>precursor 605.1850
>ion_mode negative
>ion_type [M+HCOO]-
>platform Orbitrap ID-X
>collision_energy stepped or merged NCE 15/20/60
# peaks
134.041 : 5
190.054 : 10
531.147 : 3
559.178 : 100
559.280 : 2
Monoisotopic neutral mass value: 560.1871
Formulas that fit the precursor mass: C34H29N2O4P (+0.5 ppm), C30H26F2N4O5 (-0.6 ppm), C24H31ClF6N2O4 (-1.5 ppm); 319 CHNOPSFCl formulas within 5 ppm
What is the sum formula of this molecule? C30H26F2N4O5
Degrees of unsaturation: 19
SMILES: CCOc1cn(-c2ccc(F)cc2C)nc1C(=O)Nc1ccc(Oc2ccnc3cc(OC)c(OC)cc23)c(F)c1
